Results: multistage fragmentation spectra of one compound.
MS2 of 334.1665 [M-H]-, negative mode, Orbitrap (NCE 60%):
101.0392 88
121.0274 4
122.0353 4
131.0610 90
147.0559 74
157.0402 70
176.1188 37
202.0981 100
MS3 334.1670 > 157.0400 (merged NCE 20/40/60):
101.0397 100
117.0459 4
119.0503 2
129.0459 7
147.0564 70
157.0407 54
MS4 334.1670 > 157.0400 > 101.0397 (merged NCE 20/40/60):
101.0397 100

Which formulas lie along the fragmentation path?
C19H20N5O- -(C10H15N3)-> C9H5N2O- -(CN2O)-> C8H5-
What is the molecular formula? C19H21N5O. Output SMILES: C12CCC(C1)C(c1cc(NC(=O)Cc3[nH]nc4ccccc34)n[nH]1)C2.
